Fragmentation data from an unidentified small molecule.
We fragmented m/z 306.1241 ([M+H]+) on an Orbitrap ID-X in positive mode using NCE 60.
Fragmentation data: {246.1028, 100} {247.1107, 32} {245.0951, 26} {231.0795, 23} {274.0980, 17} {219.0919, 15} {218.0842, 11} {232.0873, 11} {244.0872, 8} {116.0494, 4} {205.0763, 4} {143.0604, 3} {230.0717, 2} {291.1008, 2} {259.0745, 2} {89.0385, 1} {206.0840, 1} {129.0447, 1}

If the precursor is [M+H]+, then M = 306.1241 - 1.0073 = 305.1168 Da.
We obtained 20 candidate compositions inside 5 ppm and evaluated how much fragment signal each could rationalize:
C9H17FN7O2P +0.9 ppm, 98%
C18H15N3O2 +1.3 ppm, 100%
C10H16F5N3O2 +1.8 ppm, 96%
C8H13F2N9O2 +2.6 ppm, 100%
Tied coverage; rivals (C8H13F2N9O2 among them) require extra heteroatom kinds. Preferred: C18H15N3O2, +1.3 ppm, RDBE 13.
Fragment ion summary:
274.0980 C17H12N3O+, loss of methanol (CH4O)
246.1028 C16H12N3+, loss of C2H4O2
244.0872 C16H10N3+, loss of C2H6O2
232.0873 C15H10N3+, loss of C3H6O2
Give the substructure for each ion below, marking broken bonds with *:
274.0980 *C(=O)c1c(-c2ccccc2)nc2n(C)c3ccccc3n12
246.1028 *c1c(-c2ccccc2)nc2n(C)c3ccccc3n12
244.0872 *c1c(-c2ccccc2)nc2n(C)c3ccccc3n12
232.0873 *c1c(-c2ccccc2)nc2n(*)c3ccccc3n12
The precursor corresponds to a C18H15N3O2 species with structure COC(=O)c1c(-c2ccccc2)nc2n(C)c3ccccc3n12.
